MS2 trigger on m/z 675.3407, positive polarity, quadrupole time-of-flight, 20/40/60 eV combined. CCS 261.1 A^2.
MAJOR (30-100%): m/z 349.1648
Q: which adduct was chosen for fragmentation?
[2M+Na]+
Determine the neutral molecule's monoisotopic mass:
326.1743
Give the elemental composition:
C18H22N4O2
Degree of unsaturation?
10
